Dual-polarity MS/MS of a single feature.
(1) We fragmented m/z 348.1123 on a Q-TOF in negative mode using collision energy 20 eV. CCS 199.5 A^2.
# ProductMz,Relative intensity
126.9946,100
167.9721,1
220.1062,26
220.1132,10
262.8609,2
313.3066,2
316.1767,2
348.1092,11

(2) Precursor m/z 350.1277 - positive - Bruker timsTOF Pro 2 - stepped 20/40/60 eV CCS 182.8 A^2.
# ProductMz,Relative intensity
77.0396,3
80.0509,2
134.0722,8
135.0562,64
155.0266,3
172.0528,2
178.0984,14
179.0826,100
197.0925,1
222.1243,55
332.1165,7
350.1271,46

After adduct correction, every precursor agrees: 349.1196 from 348.1123 as [M-H]-, 349.1204 from 350.1277 as [M+H]+.
1. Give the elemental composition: C17H20ClN3O3
2. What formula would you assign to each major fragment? from the [M-H]- precursor, 126.9946 C6H4ClO-
3. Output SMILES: CC1Cc2c(C(=O)NCCOc3ccccc3Cl)n[nH]c2C(C)O1
4. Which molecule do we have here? rac-(5R,7S)-N-[2-(2-chlorophenoxy)ethyl]-5,7-dimethyl-1H,4H,5H,7H-pyrano[3,4-c]pyrazole-3-carboxamide
